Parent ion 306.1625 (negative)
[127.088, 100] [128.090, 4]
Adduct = [M-H]-
Formula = C16H22FN3O2
Fragments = 127.088 C6H11N2O-
Rdbe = 7
Smiles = Cc1ccc(C(C)NC(=O)NCC(=O)NCC2CC2)cc1F
Name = N-(cyclopropylmethyl)-2-({[1-(3-fluoro-4-methylphenyl)ethyl]carbamoyl}amino)acetamide
Instrument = Bruker timsTOF Pro 2
Collision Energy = 40 eV
Ccs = 176.5
